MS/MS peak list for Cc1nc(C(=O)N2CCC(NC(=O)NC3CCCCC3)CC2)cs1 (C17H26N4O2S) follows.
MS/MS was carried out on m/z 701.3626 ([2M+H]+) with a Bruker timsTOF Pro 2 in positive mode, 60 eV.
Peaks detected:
83.086[6][C6H11+] 84.080[30][C5H10N+] 100.111[10][C6H14N+] 143.027[3][C5H7N2OS+] 155.028[18][C6H7N2OS+] 155.116[2] 208.180[8][C12H22N3+] 209.071[14] 226.101[100][C10H16N3OS+] 252.078[49] 254.076[8]
CCS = 267.6
